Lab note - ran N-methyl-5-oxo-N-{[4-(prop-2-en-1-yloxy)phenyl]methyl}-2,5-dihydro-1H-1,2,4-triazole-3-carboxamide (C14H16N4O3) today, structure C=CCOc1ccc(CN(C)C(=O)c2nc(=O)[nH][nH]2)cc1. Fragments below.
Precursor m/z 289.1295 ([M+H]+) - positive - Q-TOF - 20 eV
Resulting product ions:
major (30-100%): 147.0810 [C10H11O+]. moderate (5-30%): 119.0865 [C9H11+],155.0583 [C5H7N4O2+]. minor (0-5%): 91.0552 [C7H7+],129.0697 [C10H9+].
CCS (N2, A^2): 257.7
